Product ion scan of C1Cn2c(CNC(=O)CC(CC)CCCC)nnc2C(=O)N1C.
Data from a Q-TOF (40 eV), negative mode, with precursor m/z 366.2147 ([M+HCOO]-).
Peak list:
67.029=15, 123.066=12, 156.140=4 "C9H18NO-", 180.090=63 "C7H10N5O-", 181.073=6 "C7H9N4O2-", 320.209=100 "C16H26N5O2-", 321.207=3, 321.217=5 "C16H27N5O2-"
